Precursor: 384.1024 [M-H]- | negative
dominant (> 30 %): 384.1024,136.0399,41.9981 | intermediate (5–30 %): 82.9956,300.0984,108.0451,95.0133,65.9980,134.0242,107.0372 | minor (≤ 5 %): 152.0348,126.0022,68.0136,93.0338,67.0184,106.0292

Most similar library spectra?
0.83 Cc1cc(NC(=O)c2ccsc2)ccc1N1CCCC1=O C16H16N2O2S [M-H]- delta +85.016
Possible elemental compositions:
C19H19N3O4S (+0.1 ppm), C16H23ClF3NO2S (+1.7 ppm), C12H25ClN5O3PS (-1.9 ppm), C20H12FN7O (+2.4 ppm), C11H24Cl2F3N5S (+3.9 ppm); 71 CHNOPSFCl formulas within 5 ppm
Which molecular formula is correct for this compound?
C19H19N3O4S
What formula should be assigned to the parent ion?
C19H18N3O4S-
Formula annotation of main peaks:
300.0984 C15H14N3O4-, 136.0399 C7H6NO2-, 108.0451 C6H6NO-, 82.9956 C4H3S-, 41.9981 CNO-
Q: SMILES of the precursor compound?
O=C(NC1CC2CC1N(C(=O)Nc1ccc3c(c1)OCO3)C2)c1cccs1
Which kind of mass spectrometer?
Orbitrap ID-X
Energy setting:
stepped or merged NCE 20/45/60
